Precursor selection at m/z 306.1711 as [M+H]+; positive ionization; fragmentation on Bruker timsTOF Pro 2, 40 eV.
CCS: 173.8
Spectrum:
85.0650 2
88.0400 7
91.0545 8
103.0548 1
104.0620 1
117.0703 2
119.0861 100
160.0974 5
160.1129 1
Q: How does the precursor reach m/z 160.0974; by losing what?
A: C10H10O
Q: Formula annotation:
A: C17H23NO4
Q: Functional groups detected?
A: carboxylic acid; amide; benzene ring
Q: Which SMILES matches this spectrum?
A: Cc1ccc(C)c(CC(=O)N(CC(=O)O)C2CCOCC2)c1
Q: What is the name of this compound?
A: 2-[2-(2,5-dimethylphenyl)-N-(oxan-4-yl)acetamido]acetic acid
